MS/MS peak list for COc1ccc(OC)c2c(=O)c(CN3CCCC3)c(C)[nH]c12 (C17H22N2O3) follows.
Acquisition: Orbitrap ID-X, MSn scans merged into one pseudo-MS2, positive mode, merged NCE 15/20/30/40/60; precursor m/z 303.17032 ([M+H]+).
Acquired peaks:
MID-SIZE PEAKS, 5-30%: 303.17025, 202.04988, 189.07841, 188.07057, 152.07047, 144.08067, 143.07285, 132.08074, 117.06977, 117.05724, 115.05414, 93.03347, 91.05414, 65.03850, 42.03386
BIG PEAKS, 30-100%: 232.09680, 217.07344, 216.06562, 200.07055, 134.05998
